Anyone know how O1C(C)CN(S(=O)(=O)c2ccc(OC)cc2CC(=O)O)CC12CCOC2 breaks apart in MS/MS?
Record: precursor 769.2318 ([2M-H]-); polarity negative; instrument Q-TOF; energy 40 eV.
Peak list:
340.1229 / 100.0; 185.0278 / 22.7; 240.0699 / 20.9; 282.0813 / 2.2
CCS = 257.2
